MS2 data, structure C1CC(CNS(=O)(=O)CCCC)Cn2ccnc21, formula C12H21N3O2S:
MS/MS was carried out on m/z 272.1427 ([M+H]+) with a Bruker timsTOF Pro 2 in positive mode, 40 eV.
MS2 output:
peak_mz: 81.0448; 82.0525; 95.0606; 96.0686; 107.0606; 108.0684; 109.0765; 119.0604; 121.0764; 122.0824; 124.0986; 133.0763; 135.0921; 150.1028; 151.1109; 152.1188; 272.1425
Int.: 84; 387; 331; 540; 81; 67; 69; 24; 1000; 747; 44; 63; 141; 60; 135; 526; 360
label: C4H5N2+; C4H6N2+; C5H7N2+; C5H8N2+; C6H7N2+; C6H8N2+; C6H9N2+; C7H7N2+; C7H9N2+; C7H10N2+; C7H12N2+; C8H9N2+; C8H11N2+; C8H12N3+; -; C8H14N3+; C12H22N3O2S+
CCS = 161.9
